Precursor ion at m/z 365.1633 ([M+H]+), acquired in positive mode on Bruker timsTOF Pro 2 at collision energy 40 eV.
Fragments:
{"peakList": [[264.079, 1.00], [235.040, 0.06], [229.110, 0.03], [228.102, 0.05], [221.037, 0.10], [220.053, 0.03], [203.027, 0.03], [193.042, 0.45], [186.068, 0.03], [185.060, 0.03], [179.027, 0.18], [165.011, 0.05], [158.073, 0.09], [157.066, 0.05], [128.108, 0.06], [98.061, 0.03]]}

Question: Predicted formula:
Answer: C19H25ClN2O3
Question: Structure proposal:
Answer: N(CCN1CCOCC1C)C(=O)C1CC12CCOc1ccc(Cl)cc12
